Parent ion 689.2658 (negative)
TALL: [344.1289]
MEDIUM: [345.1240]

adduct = [2M-H]-
neutral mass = 345.1358
formula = C14H23N3O5S
fragments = 344.1289 C14H22N3O5S-
instrument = Bruker timsTOF Pro 2
collision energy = 40 eV
ccs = 244.3
